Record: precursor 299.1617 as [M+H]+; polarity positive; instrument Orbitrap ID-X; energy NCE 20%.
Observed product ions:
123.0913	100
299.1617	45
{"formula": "C15H18N6O", "smiles": "Cc1nn(C)c(C)c1CC(C)c1nc(-c2cnccn2)no1"}
